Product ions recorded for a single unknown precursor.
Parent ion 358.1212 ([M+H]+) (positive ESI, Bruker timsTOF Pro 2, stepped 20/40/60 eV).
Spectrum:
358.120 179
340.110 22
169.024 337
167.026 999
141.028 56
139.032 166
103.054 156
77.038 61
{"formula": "C20H20ClNO3", "name": "rac-(3R,4R)-1-(2-chloro-4,5-dimethylbenzoyl)-4-phenylpyrrolidine-3-carboxylic acid", "smiles": "Cc1cc(Cl)c(C(=O)N2CC(C(=O)O)C(c3ccccc3)C2)cc1C"}
